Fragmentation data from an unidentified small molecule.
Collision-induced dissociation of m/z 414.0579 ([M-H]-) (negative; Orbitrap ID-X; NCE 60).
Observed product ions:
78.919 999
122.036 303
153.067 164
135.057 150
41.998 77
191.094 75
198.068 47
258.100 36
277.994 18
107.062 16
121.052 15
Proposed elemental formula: C18H18BrN5O2. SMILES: CCCc1cc(=O)nc(-n2nc(C)cc2NC(=O)c2ccccc2Br)[nH]1.
